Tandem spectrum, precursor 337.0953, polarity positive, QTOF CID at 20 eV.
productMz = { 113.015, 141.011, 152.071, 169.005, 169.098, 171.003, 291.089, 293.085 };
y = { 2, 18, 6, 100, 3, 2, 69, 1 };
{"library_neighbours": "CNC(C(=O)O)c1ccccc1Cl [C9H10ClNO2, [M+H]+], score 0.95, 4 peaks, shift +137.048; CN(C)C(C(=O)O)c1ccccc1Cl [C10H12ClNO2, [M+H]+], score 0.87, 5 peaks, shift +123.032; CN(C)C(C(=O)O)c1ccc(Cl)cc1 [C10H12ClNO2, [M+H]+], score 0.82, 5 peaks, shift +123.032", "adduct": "[M+H]+", "candidate_formulas": "C8H19Cl2FN6O3 (+0.2 ppm), C13H20O8S (+0.4 ppm), C16H17ClN2O4 (+1.0 ppm), C14H16ClF3N2O2 (+8.3 ppm); 95 CHNOPSFCl formulas within 10 ppm", "formula": "C16H17ClN2O4", "neutral_losses": "CH2O2 (formic acid (or H2O + CO)) to 291.089", "rdbe": "9", "groups": "carboxylic acid; amide; benzene ring; aryl chloride", "smiles": "c1cc(Cl)ccc1C(NC(=O)c1cc(C(C)(C)C)on1)C(=O)O"}
